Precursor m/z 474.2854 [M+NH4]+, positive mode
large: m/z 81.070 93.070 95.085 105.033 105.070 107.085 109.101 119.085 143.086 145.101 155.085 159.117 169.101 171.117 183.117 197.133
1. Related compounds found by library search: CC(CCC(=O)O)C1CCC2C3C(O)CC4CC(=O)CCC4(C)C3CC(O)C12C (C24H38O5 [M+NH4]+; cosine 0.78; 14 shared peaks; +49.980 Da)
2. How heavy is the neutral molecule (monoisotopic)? 456.2512
3. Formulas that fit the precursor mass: C23H32F4N4O (+0.8 ppm), C27H36O6 (+0.8 ppm), C21H38F2O8 (-4.2 ppm); 61 CHNOPSFCl formulas within 5 ppm
4. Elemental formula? C27H36O6
5. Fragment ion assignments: 197.133 C15H17+; 109.101 C8H13+; 107.085 C8H11+; 105.033 C7H5O+; 93.070 C7H9+
6. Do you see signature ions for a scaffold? 105.033 = benzoyl
7. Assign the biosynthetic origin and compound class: Terpenoids > Diterpenoids > Labdane diterpenoids
8. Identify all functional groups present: carboxylic acid; ester; alcohol; benzene ring
9. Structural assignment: C=C1C(O)C(OC(=O)c2ccccc2)C2C(C)(C(=O)O)CCCC2(C)C1CCC(C)=CCO
10. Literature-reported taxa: Scoparia dulcis
11. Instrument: Orbitrap ID-X
12. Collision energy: 60% (normalized)
